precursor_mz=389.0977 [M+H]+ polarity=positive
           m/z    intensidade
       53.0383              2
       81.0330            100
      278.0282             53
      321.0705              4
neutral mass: 388.0893
formula: C19H17FN2O4S
precursor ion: C19H18FN2O4S+
fragments: 321.0705 C15H14FN2O3S+; 278.0282 C13H9FNO3S+; 81.0330 C5H5O+
groups: amide, aniline nitrogen, sulfonamide, benzene ring, furan, aryl fluoride
smiles: CN(Cc1ccco1)C(=O)c1cccc(S(=O)(=O)Nc2ccccc2F)c1
instrument: Orbitrap ID-X
collision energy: 20% (normalized)
